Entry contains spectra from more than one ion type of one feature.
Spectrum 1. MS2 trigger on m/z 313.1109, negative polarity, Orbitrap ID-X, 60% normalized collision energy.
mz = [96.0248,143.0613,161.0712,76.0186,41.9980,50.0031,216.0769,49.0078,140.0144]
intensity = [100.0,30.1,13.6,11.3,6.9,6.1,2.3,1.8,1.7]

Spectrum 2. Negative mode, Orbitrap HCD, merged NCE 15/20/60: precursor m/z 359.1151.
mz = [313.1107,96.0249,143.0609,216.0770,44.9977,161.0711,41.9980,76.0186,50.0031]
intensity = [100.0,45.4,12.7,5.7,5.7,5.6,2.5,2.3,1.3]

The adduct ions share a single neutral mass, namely 314.1182 from 313.1109 as [M-H]-, 314.1169 from 359.1151 as [M+HCOO]-.
{"formula": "C16H15FN4O2", "fragments": "from the [M+HCOO]- precursor, 313.1107 C16H14FN4O2-; 216.0770 C11H10N3O2-; 161.0711 C9H9N2O-; 143.0609 C9H7N2-; 96.0249 C5H3FN-", "smiles": "O=C(NCc1cncc(N2CCCC2=O)c1)c1cncc(F)c1", "name": "5-fluoro-N-{[5-(2-oxopyrrolidin-1-yl)pyridin-3-yl]methyl}pyridine-3-carboxamide"}
